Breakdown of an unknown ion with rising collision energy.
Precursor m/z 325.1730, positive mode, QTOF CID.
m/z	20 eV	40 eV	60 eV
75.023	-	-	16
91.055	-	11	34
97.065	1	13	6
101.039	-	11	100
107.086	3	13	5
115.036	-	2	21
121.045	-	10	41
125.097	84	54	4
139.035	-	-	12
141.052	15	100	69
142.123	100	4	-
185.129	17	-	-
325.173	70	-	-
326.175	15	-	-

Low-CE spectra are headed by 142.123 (C8H16NO+); high-CE spectra are headed by 101.039 (C8H5+).
ADDUCT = [M+H]+
FORMULA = C17H22F2N2O2
SMILES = CC(NC(=O)NC1C2CCOC2C1(C)C)c1ccc(F)c(F)c1
